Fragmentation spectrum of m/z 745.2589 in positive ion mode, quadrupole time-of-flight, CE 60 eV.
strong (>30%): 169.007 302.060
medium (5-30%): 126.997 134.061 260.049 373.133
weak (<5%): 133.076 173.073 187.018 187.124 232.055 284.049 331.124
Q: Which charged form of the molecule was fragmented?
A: [2M+H]+
Q: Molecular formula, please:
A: C18H20N4O3S
Q: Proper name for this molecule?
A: N-{5-[(cyclopropylmethyl)carbamoyl]-2-methylphenyl}-2-acetamido-1,3-thiazole-4-carboxamide
Q: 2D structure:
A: CC(=O)Nc1nc(C(=O)Nc2cc(C(=O)NCC3CC3)ccc2C)cs1
